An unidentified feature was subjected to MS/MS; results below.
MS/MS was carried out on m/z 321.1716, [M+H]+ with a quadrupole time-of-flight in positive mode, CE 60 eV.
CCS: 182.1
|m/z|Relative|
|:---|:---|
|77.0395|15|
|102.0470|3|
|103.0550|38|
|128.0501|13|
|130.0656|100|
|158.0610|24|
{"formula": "C19H20N4O", "smiles": "Cn1ccc2ccc(C(=O)Nc3cccnc3N3CCCC3)cc21"}
